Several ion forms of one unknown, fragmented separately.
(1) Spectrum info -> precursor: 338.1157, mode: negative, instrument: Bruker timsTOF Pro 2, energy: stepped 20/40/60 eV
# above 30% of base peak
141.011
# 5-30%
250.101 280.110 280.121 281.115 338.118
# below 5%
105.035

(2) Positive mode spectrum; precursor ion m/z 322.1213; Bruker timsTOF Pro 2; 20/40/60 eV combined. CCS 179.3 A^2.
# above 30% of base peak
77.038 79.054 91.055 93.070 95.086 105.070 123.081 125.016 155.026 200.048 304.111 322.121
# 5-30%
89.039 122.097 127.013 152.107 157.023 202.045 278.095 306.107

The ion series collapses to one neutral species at 339.1230 from 338.1157 as [M-H]-; 339.1246 from 322.1213 as [M+H-H2O]+.
What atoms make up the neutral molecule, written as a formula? C17H22ClNO4
Assigned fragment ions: from the [M-H]- precursor, 280.110 C15H19ClNO2-, 250.101 C14H17ClNO-, 141.011 C7H6ClO-, 105.035 C7H5O-
Best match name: rac-2-(4-chloro-2-methylphenoxy)-N-{[(1R,2S,4R,5S,6R)-5,6-dihydroxybicyclo[2.2.1]heptan-2-yl]methyl}acetamide
In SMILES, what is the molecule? Cc1cc(Cl)ccc1OCC(=O)NCC1CC2CC1C(O)C2O
